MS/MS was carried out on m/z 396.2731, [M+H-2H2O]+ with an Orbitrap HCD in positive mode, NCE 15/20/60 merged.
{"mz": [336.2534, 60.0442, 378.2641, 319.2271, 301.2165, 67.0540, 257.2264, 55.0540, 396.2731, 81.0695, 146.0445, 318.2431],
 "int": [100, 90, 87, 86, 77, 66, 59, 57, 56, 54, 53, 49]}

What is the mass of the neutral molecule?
431.2883
What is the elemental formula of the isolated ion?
C22H38NO5+
Any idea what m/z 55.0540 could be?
C4H7+
MolecularFormula:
C22H41NO7
Calc. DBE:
3
What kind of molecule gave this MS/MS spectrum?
Fatty Acyls / Fatty acids and conjugates
Please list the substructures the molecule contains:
carboxylic acid, ester, alcohol, primary amine
Proposed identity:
Fumifungin
Propose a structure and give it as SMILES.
C(CCC=CC(O)C(OC(C)=O)C(O)C(N)C(=O)O)CCCC(O)CCCCCC
Isolated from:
Aspergillus fumigatus
